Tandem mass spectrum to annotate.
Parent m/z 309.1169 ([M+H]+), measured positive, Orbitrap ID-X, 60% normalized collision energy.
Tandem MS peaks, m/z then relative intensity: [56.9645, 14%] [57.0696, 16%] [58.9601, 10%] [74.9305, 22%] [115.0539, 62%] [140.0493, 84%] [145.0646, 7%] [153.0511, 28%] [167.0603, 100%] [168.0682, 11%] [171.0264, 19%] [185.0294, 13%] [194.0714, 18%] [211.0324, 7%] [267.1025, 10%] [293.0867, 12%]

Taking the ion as [M+H]+, the neutral mass is 309.1169 - 1.0073 = 308.1096 Da.
Filtering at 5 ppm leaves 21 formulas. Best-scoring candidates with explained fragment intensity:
C17H16N4S +0.2 ppm, 76%
C15H18FN2O2P +2.0 ppm, 66%
C14H17FN4OS -3.5 ppm, 75%
C14H14F2N4O2 +3.7 ppm, 71%
Candidate C17H16N4S preferred (+0.2 ppm, RDBE 12); candidates such as C14H17FN4OS achieve the same coverage only with more heteroatom kinds.
Identify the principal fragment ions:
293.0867 C16H13N4S+, loss of CH4
57.0696 C4H9+, loss of C13H8N4S; butyl cation
Rough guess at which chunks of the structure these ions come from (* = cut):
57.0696 *C(C)(C)C
Record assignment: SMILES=CC(C)(C)c1nnc2sc(-c3cccc4ccccc34)nn12; formula=C17H16N4S
